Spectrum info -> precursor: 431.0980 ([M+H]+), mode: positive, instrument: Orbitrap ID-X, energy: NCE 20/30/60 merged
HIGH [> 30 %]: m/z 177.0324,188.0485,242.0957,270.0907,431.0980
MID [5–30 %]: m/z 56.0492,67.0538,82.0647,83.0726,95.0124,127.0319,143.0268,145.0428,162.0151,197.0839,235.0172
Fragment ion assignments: 270.0907 C11H16N3O3S+, 242.0957 C10H16N3O2S+, 188.0485 C6H10N3O2S+, 162.0151 C4H8N3S2+, 145.0428 C5H9N2OS+, 143.0268 C5H7N2OS+, 82.0647 C5H8N+, 67.0538 C5H7+
What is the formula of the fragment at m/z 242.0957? C10H16N3O2S+
Best-fit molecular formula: C15H22N6O3S3
How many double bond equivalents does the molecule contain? 8
Identify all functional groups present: amide; sulfonamide; thioether; piperidine; imidazole
Q: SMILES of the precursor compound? CCSc1nnc(NC(=O)C2CCN(S(=O)(=O)c3cn(CC)cn3)CC2)s1
Compound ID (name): 1-[(1-ETHYL-1H-IMIDAZOL-4-YL)SULFONYL]-N-[5-(ETHYLSULFANYL)-1,3,4-THIADIAZOL-2-YL]PIPERIDINE-4-CARBOXAMIDE
